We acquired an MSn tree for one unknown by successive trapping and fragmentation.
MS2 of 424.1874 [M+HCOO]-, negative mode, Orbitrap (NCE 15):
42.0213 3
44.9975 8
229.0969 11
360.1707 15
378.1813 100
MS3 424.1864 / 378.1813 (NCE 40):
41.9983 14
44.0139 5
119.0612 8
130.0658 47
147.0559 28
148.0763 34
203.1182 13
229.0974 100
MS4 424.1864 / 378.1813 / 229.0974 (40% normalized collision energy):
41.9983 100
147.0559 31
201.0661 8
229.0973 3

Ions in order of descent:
C23H26N3O5-, minus CH2O2 gives C22H24N3O3-, minus C9H11NO gives C13H13N2O2-
What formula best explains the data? C22H25N3O3. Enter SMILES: O=C(NCc1cccc(NC(=O)C2CCC2)c1)NC1c2ccccc2CC1O.
